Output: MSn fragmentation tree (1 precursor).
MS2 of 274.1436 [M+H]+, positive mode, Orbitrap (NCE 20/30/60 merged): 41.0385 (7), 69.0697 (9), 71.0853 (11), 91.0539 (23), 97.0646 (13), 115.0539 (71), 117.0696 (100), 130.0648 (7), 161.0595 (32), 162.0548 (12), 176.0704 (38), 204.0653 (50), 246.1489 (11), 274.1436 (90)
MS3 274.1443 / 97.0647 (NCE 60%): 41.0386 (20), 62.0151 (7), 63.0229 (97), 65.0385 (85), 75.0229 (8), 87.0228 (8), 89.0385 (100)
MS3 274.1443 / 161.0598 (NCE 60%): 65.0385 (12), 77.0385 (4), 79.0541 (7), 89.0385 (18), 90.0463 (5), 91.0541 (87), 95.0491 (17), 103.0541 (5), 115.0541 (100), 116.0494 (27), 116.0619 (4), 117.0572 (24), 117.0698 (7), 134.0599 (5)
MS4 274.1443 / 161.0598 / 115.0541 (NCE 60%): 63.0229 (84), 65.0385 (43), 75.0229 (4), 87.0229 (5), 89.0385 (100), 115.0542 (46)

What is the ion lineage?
C16H20NO3+, minus C10H11NO2 gives C6H9O+
C16H20NO3+, minus C6H11NO gives C10H9O2+, minus CH2O2 gives C9H7+
1. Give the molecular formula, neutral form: C16H19NO3
2. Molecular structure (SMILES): N1(C(=O)C2(CC)CC2)CCc2c(cccc2C(=O)O)C1
